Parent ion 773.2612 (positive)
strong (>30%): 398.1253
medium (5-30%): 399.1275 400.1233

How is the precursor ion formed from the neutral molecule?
[2M+Na]+
Which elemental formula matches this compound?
C19H22ClN3O3
Which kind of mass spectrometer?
Bruker timsTOF Pro 2
CE:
60 eV
CCS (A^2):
261.4
